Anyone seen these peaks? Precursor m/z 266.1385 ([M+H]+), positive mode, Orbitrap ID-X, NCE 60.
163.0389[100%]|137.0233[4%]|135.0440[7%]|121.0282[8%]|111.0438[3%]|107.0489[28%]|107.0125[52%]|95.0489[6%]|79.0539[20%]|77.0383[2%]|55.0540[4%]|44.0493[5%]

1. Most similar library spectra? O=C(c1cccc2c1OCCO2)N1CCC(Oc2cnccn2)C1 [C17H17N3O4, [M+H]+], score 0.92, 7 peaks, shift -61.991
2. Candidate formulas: C12H21F2NOS (+0.1 ppm), C14H19NO4 (-0.7 ppm), C8H20N5O3P (+3.2 ppm), C7H19N7O2S (-3.3 ppm), C15H20FNS (+4.4 ppm); 6 CHNOPSFCl formulas within 5 ppm
3. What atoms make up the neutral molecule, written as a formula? C14H19NO4
4. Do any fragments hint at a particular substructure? 77.0383 = phenyl
5. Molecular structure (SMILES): CC(O)CCN(C)C(=O)c1cccc2c1OCCO2
